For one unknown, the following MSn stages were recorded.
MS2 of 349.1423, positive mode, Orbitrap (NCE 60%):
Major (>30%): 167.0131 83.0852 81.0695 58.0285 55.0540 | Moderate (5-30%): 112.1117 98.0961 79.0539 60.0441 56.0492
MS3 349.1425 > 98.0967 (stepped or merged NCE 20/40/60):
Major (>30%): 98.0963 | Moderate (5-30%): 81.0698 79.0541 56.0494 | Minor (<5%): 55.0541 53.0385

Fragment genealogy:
C17H22ClN4O2+ -(C11H10ClN3O2)-> C6H12N+
ADDUCT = [M+H]+
FORMULA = C17H21ClN4O2
SMILES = COc1cc(-c2cn(CC(=O)NC3CCCCC3)nn2)ccc1Cl
